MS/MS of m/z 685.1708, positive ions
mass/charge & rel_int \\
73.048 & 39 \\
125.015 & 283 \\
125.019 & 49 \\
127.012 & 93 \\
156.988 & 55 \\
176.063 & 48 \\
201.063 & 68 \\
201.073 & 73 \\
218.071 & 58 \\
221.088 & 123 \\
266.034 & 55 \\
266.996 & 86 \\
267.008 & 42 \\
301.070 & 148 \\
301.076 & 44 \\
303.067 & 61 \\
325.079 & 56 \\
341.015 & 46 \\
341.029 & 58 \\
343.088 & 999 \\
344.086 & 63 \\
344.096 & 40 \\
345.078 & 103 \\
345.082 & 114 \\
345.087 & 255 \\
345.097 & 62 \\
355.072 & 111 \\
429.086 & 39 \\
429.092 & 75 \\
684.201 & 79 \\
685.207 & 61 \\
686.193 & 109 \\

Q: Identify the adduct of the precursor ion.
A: [2M+H]+
Q: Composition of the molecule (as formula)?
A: C15H19ClN2O3S
Q: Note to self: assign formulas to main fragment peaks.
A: 156.988 C7H6ClS+; 125.015 C7H6Cl+
Q: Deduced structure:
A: CC(=O)N1CCN(C(=O)CS(=O)Cc2ccccc2Cl)CC1
Q: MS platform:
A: Bruker timsTOF Pro 2
Q: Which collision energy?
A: 20/40/60 eV combined
